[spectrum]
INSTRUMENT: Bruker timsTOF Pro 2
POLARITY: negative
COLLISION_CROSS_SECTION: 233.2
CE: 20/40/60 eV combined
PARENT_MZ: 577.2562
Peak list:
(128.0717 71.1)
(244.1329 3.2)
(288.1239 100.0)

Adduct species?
[2M-H]-
Give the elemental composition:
C16H19NO4
PRECURSOR_FORMULA:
C32H37N2O8-
Molecular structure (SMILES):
C(C(=O)O)C1CCCN1C(=O)Cc1ccc2c(c1)CCO2
